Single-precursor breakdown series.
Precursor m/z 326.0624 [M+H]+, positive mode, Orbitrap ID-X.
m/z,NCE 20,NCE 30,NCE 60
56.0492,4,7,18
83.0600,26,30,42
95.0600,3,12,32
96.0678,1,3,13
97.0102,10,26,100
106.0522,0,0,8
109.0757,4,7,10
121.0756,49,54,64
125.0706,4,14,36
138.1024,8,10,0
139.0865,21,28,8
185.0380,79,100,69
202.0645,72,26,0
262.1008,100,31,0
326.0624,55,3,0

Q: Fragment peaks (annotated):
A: 202.0645 C7H12N3O2S+, 185.0380 C7H9N2O2S+, 97.0102 C5H5S+, 83.0600 C4H7N2+, 56.0492 C3H6N+
Q: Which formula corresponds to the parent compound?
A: C13H15N3O3S2
Q: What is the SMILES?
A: Cn1ccnc1S(=O)(=O)C1CN(C(=O)Cc2ccsc2)C1
